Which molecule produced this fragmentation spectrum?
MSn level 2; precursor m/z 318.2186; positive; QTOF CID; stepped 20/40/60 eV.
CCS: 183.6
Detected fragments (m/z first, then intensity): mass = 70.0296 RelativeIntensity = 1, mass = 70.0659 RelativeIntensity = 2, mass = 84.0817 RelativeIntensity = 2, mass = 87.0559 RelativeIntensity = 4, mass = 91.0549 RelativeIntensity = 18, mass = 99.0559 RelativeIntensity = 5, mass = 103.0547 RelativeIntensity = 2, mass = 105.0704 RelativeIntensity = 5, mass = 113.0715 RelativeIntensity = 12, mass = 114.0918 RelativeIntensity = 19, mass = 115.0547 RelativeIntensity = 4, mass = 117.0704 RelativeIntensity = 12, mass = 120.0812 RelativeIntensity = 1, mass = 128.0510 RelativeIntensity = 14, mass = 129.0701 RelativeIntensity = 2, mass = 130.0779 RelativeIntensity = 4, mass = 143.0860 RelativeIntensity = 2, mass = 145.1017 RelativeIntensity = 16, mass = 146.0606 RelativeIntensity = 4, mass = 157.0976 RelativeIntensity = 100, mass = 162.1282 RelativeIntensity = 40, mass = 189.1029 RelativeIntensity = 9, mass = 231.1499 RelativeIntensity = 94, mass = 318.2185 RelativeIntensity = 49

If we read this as [M+H]+, the neutral should be 318.2186 - 1.0073 = 317.2113 Da.
We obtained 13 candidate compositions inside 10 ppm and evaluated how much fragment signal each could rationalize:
C15H28FN3O3 -0.5 ppm, 42%
C18H27N3O2 +3.1 ppm, 95%
C8H25F2N9O2 +4.4 ppm, 39%
C15H31N3O2S -7.5 ppm, 38%
C11H24FN9O +8.0 ppm, 58%
Since C18H27N3O2 explains more fragment intensity than any rival, it was chosen (+3.1 ppm, RDBE 7).
Formulas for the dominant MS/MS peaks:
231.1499 C14H19N2O+, loss of morpholine (C4H9NO)
162.1282 C11H16N+, loss of C7H12N2O2
157.0976 C7H13N2O2+, loss of C11H15N
145.1017 C11H13+, loss of C7H15N3O2
128.0510 C9H6N+, loss of C9H22N2O2
114.0918 C6H12NO+, loss of C12H16N2O
91.0549 C7H7+, loss of C11H21N3O2; benzyl/tropylium
Note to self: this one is CC1CC(c2ccccc2)CN1C(=O)NCCN1CCOCC1, C18H27N3O2.
Because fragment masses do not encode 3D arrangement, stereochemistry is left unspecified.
